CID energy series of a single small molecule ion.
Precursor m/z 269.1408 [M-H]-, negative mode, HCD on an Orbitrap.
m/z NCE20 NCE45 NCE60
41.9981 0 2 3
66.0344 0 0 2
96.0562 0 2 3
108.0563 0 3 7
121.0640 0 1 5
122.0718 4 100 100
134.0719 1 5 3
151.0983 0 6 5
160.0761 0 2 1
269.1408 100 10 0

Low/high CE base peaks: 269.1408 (C15H17N4O-) / 122.0718 (C6H8N3-).
Top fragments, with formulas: 122.0718 C6H8N3-
Composition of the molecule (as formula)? C15H18N4O
Identify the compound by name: 5-methyl-3-[1-(2-methylbenzoyl)pyrrolidin-3-yl]-1H-1,2,4-triazole
Output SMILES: Cc1nc(C2CCN(C(=O)c3ccccc3C)C2)n[nH]1
